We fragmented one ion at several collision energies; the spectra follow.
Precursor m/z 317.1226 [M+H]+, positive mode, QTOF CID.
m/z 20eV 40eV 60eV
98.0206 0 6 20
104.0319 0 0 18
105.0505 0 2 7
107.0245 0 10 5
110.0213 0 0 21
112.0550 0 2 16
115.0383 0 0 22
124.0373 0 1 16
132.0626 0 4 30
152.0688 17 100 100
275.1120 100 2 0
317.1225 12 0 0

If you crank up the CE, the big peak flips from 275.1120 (C11H14F3N4O+) to 152.0688 (C6H9F3N+).
- Main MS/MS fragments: 275.1120 C11H14F3N4O+; 152.0688 C6H9F3N+; 132.0626 C6H8F2N+; 124.0373 C4H5F3N+; 110.0213 C3H3F3N+; 107.0245 C5H3N2O+; 104.0319 C4H4F2N+; 98.0206 C2H3F3N+
- Based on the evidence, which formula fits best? C13H15F3N4O2
- Enter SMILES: CC(=O)N1CC(NC(=O)c2cncnc2)CCC1C(F)(F)F
- Compound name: N-[1-acetyl-6-(trifluoromethyl)piperidin-3-yl]pyrimidine-5-carboxamide
